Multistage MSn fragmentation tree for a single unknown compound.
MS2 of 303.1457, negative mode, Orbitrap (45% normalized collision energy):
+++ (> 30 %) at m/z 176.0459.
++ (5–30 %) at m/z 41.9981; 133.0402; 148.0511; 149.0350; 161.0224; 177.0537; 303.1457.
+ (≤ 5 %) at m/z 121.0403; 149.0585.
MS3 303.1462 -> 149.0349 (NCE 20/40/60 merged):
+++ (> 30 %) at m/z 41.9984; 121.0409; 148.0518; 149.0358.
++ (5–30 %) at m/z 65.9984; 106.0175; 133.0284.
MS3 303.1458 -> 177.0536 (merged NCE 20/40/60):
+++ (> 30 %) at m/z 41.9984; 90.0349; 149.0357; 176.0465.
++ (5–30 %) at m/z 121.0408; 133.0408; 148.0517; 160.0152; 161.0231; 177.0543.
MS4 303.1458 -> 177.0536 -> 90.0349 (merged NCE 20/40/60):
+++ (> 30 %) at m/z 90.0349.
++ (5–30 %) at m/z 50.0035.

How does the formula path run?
C15H19N4O3- -(C8H14N2O)-> C7H5N2O2-
C15H19N4O3- -(C7H12NO)-> C8H7N3O2- -(C2H3N2O2)-> C6H4N-
Ion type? [M-H]-
Neutral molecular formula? C15H20N4O3
SMILES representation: CC1CCN(C(=O)C(=O)N2CCc3c(nc[nH]c3=O)C2)CC1
